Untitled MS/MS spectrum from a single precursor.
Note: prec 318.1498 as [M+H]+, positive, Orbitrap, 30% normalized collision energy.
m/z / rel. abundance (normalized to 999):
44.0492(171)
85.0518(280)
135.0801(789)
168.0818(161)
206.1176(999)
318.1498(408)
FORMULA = C18H20FNO3
SMILES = Cc1cc(C)cc(OCC(=O)NCCOc2ccc(F)cc2)c1
